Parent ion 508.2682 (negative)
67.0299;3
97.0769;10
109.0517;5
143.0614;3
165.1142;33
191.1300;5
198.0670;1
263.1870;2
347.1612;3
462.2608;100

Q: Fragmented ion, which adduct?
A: [M+HCOO]-
Q: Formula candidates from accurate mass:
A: C25H33N7O2 (+0.9 ppm), C19H39Cl2N9 (-1.2 ppm), C15H40ClFN9O2P (-3.3 ppm); 45 CHNOPSFCl formulas within 5 ppm
Q: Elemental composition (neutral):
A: C25H33N7O2
Q: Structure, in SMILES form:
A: CCCCNc1ncc(C(=O)NCc2ccc(-n3ccnc3)cc2)c(NC2CCC(O)CC2)n1
Q: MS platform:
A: Orbitrap ID-X, MSn scans merged into one pseudo-MS2
Q: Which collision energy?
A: stepped or merged NCE 20/30/40/60
